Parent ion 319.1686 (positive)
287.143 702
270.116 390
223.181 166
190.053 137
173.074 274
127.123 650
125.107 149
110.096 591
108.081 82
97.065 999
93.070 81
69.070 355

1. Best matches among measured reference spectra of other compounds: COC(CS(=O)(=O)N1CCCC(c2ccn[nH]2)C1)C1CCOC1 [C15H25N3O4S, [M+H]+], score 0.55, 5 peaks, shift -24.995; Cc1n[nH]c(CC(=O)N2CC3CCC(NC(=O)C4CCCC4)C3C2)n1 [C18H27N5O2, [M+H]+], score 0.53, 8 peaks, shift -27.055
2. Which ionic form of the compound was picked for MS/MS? [M+H]+
3. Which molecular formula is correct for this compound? C14H26N2O4S
4. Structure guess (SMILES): C1COCCC1(CS(=O)(=O)N1CC2CCCC2(N)C1)OC
5. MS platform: Orbitrap ID-X
6. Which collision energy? NCE 30%
